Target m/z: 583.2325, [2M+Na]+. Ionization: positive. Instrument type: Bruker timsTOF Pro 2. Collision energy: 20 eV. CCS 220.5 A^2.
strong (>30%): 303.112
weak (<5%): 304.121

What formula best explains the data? C14H17FN2O3
Precursor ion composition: C28H34F2N4NaO6+
